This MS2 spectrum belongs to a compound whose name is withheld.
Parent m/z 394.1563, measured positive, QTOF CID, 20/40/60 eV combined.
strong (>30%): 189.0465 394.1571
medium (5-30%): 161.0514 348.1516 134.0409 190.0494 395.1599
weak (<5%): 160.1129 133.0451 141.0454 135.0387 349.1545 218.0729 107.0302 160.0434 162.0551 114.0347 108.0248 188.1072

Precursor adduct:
[M+H]+
Write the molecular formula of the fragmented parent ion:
C22H21FN3O3+
Fragmentation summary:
348.1516 C21H19FN3O+; 189.0465 C10H6FN2O+; 161.0514 C9H6FN2+; 134.0409 C8H5FN+
MolecularFormula:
C22H20FN3O3
Determine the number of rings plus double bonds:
14
Structure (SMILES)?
O=C(c1ccc(-n2cccn2)c(F)c1)N1CCC(C(=O)O)(c2ccccc2)CC1
What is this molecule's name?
1-[3-fluoro-4-(1H-pyrazol-1-yl)benzoyl]-4-phenylpiperidine-4-carboxylic acid
